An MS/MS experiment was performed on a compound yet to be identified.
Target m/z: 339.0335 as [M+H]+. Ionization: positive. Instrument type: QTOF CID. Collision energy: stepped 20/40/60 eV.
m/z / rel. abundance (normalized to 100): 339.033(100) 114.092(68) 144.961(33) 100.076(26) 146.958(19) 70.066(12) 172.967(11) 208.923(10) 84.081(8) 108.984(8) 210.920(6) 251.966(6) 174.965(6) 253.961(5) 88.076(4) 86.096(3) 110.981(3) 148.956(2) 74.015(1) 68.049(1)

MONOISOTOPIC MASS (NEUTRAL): 338.0259
Precursor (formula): C12H17Cl2N2O3S+
Suggest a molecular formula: C12H16Cl2N2O3S
Unsaturation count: 5
Functional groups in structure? tertiary amine, sulfonamide, benzene ring, morpholine, aryl chloride
Connectivity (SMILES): O=S(=O)(NCCN1CCOCC1)c1cc(Cl)ccc1Cl
